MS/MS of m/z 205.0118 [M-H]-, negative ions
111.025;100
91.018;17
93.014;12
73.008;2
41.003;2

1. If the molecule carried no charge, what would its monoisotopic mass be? 206.0191
2. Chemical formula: C8H5F3O3
3. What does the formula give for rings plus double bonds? 5
4. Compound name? 2-(difluoromethoxy)-6-fluorobenzoic acid
5. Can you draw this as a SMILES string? O=C(O)c1c(F)cccc1OC(F)F
6. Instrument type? Orbitrap ID-X
7. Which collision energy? NCE 60
